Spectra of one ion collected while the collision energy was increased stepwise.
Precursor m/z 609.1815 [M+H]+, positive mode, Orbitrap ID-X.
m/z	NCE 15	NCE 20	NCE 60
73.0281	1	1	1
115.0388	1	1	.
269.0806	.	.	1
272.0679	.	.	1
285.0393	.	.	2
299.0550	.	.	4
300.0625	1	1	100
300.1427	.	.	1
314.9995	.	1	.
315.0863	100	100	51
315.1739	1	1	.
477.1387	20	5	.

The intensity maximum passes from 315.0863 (C17H15O6+) at low energy to 300.0625 (C16H12O6+) at high energy.
- Major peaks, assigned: 477.1387 C23H25O11+, 315.0863 C17H15O6+, 300.0625 C16H12O6+
- Elemental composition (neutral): C28H32O15
- Putative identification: Kakkalide
- Give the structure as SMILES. COc1ccc(-c2coc3cc(OC4OC(COC5OCC(O)C(O)C5O)C(O)C(O)C4O)c(OC)c(O)c3c2=O)cc1
- It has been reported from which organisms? Pueraria montana
